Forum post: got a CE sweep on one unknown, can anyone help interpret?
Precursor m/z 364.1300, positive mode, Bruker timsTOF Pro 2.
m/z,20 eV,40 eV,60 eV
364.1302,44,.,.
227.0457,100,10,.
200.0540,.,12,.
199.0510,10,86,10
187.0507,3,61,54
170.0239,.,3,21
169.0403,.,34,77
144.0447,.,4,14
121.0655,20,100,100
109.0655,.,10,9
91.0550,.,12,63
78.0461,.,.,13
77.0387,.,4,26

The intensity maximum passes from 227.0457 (C12H7N2O3+) at low energy to 121.0655 (C8H9O+) at high energy.
Q: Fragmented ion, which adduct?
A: [M+H]+
Q: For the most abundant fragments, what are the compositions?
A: 227.0457 C12H7N2O3+; 199.0510 C11H7N2O2+; 187.0507 C10H7N2O2+; 170.0239 C10H4NO2+; 169.0403 C10H5N2O+; 144.0447 C9H6NO+; 121.0655 C8H9O+; 109.0655 C7H9O+
Q: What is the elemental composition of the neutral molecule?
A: C20H17N3O4
Q: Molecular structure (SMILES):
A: COc1cccc(CNC(=O)Cn2cnc3c(oc4ccccc43)c2=O)c1
